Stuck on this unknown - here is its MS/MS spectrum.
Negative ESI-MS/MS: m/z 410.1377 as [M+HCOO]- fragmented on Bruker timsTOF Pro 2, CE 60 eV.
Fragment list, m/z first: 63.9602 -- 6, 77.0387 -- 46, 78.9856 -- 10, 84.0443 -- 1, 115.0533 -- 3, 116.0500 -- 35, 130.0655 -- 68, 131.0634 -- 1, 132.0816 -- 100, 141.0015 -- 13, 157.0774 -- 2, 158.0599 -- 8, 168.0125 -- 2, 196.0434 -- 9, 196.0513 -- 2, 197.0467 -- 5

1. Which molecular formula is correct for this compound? C17H23N3O4S
2. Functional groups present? lactam; urea; benzene ring
3. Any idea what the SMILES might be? CC(CN1CCCC1=O)NC(=O)N1CCS(=O)(=O)c2ccccc2C1
